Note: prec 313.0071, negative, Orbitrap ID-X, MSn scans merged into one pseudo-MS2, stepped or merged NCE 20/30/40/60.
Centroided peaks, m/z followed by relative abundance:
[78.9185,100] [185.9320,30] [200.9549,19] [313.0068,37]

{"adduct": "[M-H]-", "fragments": "200.9549 C7H6BrO2-, 185.9320 C6H3BrO2-, 78.9185 Br-", "formula": "C13H15BrO4", "rdbe": "6", "groups": "carboxylic acid; methoxy; benzene ring; aryl bromide", "smiles": "COc1cc(C(=O)O)cc(Br)c1OC1CCCC1"}
